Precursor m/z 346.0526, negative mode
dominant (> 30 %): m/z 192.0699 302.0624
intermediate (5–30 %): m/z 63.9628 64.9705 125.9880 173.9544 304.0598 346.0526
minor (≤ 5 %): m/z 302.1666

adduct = [M-H]-
neutral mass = 347.0594
formula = C14H18ClNO5S
precursor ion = C14H17ClNO5S-
name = rac-3-chloro-5-{[(2R,7S)-2,7-dimethyl-1,4-oxazepan-4-yl]sulfonyl}benzoic acid
smiles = CC1CCN(S(=O)(=O)c2cc(Cl)cc(C(=O)O)c2)CC(C)O1
instrument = Bruker timsTOF Pro 2
collision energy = 20/40/60 eV combined
ccs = 176.9
